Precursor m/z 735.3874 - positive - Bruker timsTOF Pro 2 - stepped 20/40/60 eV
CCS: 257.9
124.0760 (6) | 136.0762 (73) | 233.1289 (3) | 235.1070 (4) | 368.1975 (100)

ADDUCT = [2M+H]+
FORMULA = C21H25N3O3
FRAGMENTS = 368.1975 C21H26N3O3+; 235.1070 C12H15N2O3+; 136.0762 C8H10NO+; 124.0760 C7H10NO+
SMILES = Cc1cc(C)c(CNC(=O)C2CC(=O)N(CCc3ccccc3)C2)c(=O)[nH]1
